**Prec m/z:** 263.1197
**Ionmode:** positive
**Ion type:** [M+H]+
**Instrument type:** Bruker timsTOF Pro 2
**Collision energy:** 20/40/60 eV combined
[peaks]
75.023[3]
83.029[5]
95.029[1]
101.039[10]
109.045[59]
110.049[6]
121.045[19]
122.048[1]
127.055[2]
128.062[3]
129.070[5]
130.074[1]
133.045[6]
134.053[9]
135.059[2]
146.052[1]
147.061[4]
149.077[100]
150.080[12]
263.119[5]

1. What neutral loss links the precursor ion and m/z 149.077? C4H6N2O2
2. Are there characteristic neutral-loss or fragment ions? 109.045 = fluorobenzyl
3. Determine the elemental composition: C14H15FN2O2
4. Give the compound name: 5-[1-(3-fluorophenyl)cyclobutyl]-3-(methoxymethyl)-1,2,4-oxadiazole
5. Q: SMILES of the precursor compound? COCc1noc(C2(c3cccc(F)c3)CCC2)n1
